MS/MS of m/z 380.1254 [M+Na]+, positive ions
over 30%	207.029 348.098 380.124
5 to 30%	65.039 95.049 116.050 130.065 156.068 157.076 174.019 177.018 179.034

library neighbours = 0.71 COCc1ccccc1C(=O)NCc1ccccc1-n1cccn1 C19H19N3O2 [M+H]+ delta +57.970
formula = C20H20FNO4
fragments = 348.098 C19H16FNNaO3+, 65.039 C5H5+
neutral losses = CH4O (methanol) to 348.098
smiles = COc1cccc2c1OCC1(C(=O)O)CN(Cc3cccc(F)c3)CC21
instrument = Orbitrap ID-X
collision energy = stepped or merged NCE 20/30/60
